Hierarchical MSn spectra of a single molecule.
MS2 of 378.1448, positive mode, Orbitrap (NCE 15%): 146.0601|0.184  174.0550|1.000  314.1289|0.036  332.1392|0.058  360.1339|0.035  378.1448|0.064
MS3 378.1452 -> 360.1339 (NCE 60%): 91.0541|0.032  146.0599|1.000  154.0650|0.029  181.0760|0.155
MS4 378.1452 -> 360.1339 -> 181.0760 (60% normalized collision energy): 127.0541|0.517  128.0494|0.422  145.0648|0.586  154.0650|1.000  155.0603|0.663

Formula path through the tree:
C21H20N3O4+ -(H2O)-> C21H18N3O3+ -(C9H9NO3)-> C12H9N2+
So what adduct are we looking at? [M+H]+
Which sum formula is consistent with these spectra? C21H19N3O4
Enter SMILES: O=C(CN1Cc2ccccc2C1=O)NC(Cc1c[nH]c2ccccc12)C(=O)O
